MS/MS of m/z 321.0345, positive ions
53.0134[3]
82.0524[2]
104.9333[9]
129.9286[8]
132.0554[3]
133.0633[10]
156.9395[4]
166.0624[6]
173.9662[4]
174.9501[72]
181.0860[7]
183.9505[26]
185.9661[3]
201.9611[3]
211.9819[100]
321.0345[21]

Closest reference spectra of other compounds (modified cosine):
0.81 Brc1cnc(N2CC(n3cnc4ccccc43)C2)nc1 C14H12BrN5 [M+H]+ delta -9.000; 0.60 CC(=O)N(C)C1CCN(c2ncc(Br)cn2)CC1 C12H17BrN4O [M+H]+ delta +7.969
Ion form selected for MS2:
[M+H]+
How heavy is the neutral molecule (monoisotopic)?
320.0273
Predicted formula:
C13H13BrN4O
Formula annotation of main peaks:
211.9819 C7H7BrN3+, 183.9505 C5H3BrN3+, 173.9662 C4H5BrN3+, 156.9395 C4H2BrN2+, 133.0633 C7H7N3+
Give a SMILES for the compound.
Cc1cc(OC2CN(c3ncc(Br)cn3)C2)ccn1
MS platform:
Orbitrap ID-X, MSn scans merged into one pseudo-MS2
Which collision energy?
NCE 20/30/40/60 merged
